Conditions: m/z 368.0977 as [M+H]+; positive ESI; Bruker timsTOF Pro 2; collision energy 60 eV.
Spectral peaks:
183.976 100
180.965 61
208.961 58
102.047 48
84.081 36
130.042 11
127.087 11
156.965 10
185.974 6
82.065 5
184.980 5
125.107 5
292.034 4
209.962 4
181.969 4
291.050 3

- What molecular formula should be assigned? C16H22BrN3O2
- Which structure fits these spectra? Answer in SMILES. CC(=O)NC(CC(=O)N1CCCC1CN)c1ccc(Br)cc1
